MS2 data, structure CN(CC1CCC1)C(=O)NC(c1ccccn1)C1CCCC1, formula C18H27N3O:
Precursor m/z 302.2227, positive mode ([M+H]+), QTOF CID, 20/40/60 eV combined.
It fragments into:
<pre>
Mz:93.0578 RelativeIntensity:0.17 ion:C6H7N+
Mz:94.0654 RelativeIntensity:0.10 ion:C6H8N+
Mz:100.1126 RelativeIntensity:0.06 ion:C6H14N+
Mz:106.0656 RelativeIntensity:0.08 ion:C7H8N+
Mz:118.0653 RelativeIntensity:0.04 ion:C8H8N+
Mz:132.0812 RelativeIntensity:0.06 ion:C9H10N+
Mz:160.1126 RelativeIntensity:0.77 ion:C11H14N+
Mz:203.1184 RelativeIntensity:1.00 ion:C12H15N2O+
</pre>
